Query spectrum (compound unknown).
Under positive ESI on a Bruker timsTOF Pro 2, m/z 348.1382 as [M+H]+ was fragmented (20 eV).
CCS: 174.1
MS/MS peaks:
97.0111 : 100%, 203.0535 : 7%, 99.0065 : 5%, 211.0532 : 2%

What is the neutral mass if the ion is [M+H]+? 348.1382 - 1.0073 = 347.1309 Da.
There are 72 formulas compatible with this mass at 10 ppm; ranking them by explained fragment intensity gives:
C10H21N9OS2 -0.4 ppm, 100%
C17H21N3O3S +1.6 ppm, 100%
C12H16F3N7O2 -2.4 ppm, 100%
Equally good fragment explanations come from C17H21N3O3S and C10H21N9OS2. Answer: C17H21N3O3S, with +1.6 ppm error and RDBE 9.
Annotated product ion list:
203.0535 C12H11OS+, loss of C5H11N3O2
97.0111 C5H5S+, loss of C12H17N3O3
Taken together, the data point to CNC(=O)NC(=O)CN(C)Cc1ccc(OCc2cccs2)cc1 (C17H21N3O3S).
